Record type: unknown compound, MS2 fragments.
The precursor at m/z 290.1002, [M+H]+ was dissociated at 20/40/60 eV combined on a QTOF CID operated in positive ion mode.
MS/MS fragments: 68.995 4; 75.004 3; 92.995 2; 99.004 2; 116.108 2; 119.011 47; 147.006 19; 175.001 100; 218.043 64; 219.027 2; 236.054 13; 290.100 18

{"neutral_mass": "289.0926", "precursor_ion": "C13H15F3NO3+", "fragments": "218.043 C9H7F3NO2+; 175.001 C7H2F3O2+; 119.011 C5H2F3+", "formula": "C13H14F3NO3", "rdbe": "6", "groups": "amide; phenol; benzene ring; aryl fluoride", "smiles": "CC1CCOCCN1C(=O)c1cc(F)c(F)c(O)c1F"}
